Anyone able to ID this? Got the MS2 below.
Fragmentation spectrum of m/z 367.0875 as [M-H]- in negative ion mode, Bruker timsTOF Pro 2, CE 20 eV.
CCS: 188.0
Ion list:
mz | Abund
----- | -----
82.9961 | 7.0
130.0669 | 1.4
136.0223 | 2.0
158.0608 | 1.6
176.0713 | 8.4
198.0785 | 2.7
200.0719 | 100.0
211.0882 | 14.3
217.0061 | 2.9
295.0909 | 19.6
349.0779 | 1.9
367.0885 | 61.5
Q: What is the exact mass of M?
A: 368.0943
Q: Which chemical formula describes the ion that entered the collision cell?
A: C18H15N4O3S-
Q: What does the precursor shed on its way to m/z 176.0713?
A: C8H5N3OS
Q: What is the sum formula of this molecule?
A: C18H16N4O3S
Q: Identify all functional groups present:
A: carboxylic acid, amide, benzene ring, thiophene
Q: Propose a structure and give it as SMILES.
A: O=C(O)C1Cc2ccccc2CN1C(=O)c1cn(Cc2cccs2)nn1
